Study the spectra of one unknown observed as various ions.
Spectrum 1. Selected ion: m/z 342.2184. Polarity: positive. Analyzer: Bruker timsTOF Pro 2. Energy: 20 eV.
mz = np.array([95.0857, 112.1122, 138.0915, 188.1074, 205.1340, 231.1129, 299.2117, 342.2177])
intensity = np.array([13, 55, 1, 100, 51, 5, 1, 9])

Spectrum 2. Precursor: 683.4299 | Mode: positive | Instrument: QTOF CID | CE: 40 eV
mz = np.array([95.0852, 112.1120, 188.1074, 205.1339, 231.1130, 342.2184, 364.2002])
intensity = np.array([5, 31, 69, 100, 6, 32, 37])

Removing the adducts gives 341.2111 from 342.2184 as [M+H]+, 341.2113 from 683.4299 as [2M+H]+.
formula	C20H27N3O2
fragments	from the [2M+H]+ precursor, 342.2184 C20H28N3O2+, 231.1130 C13H15N2O2+, 205.1339 C12H17N2O+, 188.1074 C12H14NO+, 112.1120 C7H14N+
smiles	O=C(NCc1cccc(NC(=O)C2CCC2)c1)NCC1CC=CCC1
name	N-{3-[({[(cyclohex-3-en-1-yl)methyl]carbamoyl}amino)methyl]phenyl}cyclobutanecarboxamide
